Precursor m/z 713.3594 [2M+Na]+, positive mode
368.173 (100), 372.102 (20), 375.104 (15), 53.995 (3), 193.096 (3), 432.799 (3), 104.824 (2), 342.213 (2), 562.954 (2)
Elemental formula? C19H24FN3O2
Enter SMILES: Cc1cc(F)ccc1N1CCCC(NC(=O)Cc2c(C)noc2C)C1
Instrument: Bruker timsTOF Pro 2
Collision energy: 40 eV
Collision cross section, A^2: 269.2
